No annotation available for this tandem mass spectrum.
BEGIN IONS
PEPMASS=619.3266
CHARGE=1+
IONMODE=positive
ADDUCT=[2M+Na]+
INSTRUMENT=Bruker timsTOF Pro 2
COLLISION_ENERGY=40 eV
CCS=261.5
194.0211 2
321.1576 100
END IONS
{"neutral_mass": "298.1681", "precursor_ion": "C36H44N4NaO4+", "fragments": "321.1576 C18H22N2NaO2+", "formula": "C18H22N2O2", "rdbe": "9", "groups": "amide; benzene ring; pyridine", "smiles": "C1CCCCCC1N(C)C(=O)c1cc2ccccc2[nH]c1=O"}
